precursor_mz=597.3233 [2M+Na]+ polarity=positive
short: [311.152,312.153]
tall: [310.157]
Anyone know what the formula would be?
C13H25N3O2S
Instrument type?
Bruker timsTOF Pro 2
Which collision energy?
20/40/60 eV combined
Collision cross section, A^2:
253.9
